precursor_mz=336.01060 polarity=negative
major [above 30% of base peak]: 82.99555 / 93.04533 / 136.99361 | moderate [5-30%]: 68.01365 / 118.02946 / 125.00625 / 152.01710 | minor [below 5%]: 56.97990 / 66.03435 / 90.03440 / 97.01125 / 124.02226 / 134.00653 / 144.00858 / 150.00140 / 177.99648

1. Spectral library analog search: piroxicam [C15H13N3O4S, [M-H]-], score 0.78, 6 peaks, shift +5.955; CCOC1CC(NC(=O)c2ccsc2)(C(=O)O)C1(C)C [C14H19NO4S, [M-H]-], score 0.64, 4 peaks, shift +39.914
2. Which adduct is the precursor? [M-H]-
3. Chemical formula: C13H11N3O4S2
4. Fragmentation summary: 152.01710 C7H6NOS-; 136.99361 C6H3NOS-; 93.04533 C5H5N2-; 82.99555 C4H3S-; 68.01365 C3H2NO-
5. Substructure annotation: amide; sulfonamide; pyridine; thiophene
6. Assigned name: tenoxicam
7. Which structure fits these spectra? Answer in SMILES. CN1C(C(=O)Nc2ccccn2)=C(O)c2sccc2S1(=O)=O
8. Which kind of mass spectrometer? Orbitrap ID-X
9. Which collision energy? NCE 60%
